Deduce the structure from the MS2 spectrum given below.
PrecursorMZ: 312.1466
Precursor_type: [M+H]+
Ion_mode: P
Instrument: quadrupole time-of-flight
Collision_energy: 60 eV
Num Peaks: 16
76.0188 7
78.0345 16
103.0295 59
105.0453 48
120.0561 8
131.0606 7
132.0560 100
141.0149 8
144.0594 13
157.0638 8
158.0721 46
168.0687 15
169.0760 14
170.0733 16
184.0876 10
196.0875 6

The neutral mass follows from [M+H]+ as 312.1466 - 1.0073 = 311.1393 Da.
28 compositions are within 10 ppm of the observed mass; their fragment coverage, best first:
C16H17N5O2 +3.5 ppm, 95%
C13H18FN5O3 -0.1 ppm, 90%
C11H15F2N9 -8.1 ppm, 90%
C21H17N3 -9.4 ppm, 90%
C16H17N5O2 is favoured by the fragmentation data (+3.5 ppm; RDBE 11).
Can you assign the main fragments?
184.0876 C11H10N3+, loss of C5H8N2O2
170.0733 C10H8N3+, loss of C6H10N2O2
169.0760 C11H9N2+, loss of C5H9N3O2
168.0687 C11H8N2+, loss of C5H10N3O2
158.0721 C9H8N3+, loss of C7H10N2O2
132.0560 C7H6N3+, loss of C9H12N2O2
105.0453 C6H5N2+, loss of C10H13N3O2
103.0295 C6H3N2+, loss of C10H15N3O2
78.0345 C5H4N+, loss of C11H14N4O2
Cleaved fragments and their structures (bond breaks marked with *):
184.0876 *C1CCN(c2ncccc2C#N)CC1
170.0733 *CCN(CC*)c1ncccc1C#N
105.0453 *c1ncccc1C#N
103.0295 *c1ncccc1C#N
Match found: C16H17N5O2 / Cc1cc(NC(=O)C2CCN(c3ncccc3C#N)CC2)no1
